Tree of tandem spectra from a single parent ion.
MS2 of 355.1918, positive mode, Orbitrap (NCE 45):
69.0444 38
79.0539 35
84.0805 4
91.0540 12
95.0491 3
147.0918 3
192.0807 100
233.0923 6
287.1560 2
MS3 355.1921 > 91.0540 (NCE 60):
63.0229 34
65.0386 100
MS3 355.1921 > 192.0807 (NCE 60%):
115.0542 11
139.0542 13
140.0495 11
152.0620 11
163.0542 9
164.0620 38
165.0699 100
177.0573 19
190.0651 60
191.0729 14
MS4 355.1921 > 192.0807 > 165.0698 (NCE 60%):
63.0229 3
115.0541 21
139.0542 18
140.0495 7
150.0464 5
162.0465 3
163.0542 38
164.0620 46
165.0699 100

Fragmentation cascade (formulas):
C23H23N4+ -(C16H16N4)-> C7H7+
C23H23N4+ -(C9H13N3)-> C14H10N+ -(CHN)-> C13H9+
Q: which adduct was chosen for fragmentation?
[M+H-H2O]+
Molecular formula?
C23H24N4O
Structure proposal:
c1ccc(-c2ccc(CNC3CC(Cn4cccn4)CC3O)cc2)c(C#N)c1
